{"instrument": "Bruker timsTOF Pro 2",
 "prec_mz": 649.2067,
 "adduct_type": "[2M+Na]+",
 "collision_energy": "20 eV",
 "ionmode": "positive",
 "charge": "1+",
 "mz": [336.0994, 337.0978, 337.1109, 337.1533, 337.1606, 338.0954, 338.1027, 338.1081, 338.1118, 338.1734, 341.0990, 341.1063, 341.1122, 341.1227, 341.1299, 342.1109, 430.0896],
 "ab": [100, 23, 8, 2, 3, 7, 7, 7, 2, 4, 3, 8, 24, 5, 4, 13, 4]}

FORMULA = C13H19N3O4S
PRECURSOR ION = C26H38N6NaO8S2+
